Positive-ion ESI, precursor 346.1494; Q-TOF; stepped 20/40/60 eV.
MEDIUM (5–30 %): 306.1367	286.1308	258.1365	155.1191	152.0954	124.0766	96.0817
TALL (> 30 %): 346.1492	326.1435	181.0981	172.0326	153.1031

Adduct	[M+H]+
Neutral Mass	345.1413
Formula	C14H18F3N5O2
Smiles	CN1CC2C(CCCN2C(=O)Nc2cn(C)nc2C(F)(F)F)C1=O
